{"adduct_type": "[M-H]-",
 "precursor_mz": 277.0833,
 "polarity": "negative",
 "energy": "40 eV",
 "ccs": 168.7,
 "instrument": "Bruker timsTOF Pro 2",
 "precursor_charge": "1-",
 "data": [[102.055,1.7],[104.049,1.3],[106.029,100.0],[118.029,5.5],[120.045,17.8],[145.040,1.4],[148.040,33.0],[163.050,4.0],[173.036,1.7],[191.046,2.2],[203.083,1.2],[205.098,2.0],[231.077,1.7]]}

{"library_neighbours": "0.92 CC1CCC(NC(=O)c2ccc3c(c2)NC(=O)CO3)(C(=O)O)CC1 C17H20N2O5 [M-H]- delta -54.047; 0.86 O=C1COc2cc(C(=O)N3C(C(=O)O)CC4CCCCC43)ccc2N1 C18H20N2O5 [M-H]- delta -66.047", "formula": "C13H14N2O5", "precursor_ion": "C13H13N2O5-", "fragments": "148.040 C8H6NO2-, 120.045 C7H6NO-, 106.029 C6H4NO-", "rdbe": "8", "smiles": "c12cc(C(=O)NCCCC(=O)O)ccc1NC(=O)CO2", "name": "4-[(3-oxo-3,4-dihydro-2H-1,4-benzoxazin-7-yl)formamido]butanoic acid"}
